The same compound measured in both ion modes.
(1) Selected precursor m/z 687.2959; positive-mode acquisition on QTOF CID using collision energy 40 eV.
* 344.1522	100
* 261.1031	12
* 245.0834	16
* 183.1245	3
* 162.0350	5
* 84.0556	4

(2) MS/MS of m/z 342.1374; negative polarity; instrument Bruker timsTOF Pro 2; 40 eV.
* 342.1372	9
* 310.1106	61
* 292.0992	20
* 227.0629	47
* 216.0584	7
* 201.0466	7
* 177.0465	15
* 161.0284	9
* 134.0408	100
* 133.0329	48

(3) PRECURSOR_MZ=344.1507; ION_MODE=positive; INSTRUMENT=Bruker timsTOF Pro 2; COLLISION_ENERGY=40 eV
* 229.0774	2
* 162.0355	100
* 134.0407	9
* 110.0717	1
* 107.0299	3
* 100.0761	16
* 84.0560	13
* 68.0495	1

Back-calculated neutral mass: 343.1443 from 687.2959 as [2M+H]+; 343.1447 from 342.1374 as [M-H]-; 343.1434 from 344.1507 as [M+H]+.
Formula: C17H18FN5O2
Fragments: from the [2M+H]+ precursor, 344.1522 C17H19FN5O2+, 261.1031 C14H14FN2O2+, 162.0350 C9H5FNO+, 84.0556 C3H6N3+
Smiles: COC1CC(c2nncn2C)N(C(=O)c2cc3c(F)cccc3[nH]2)C1
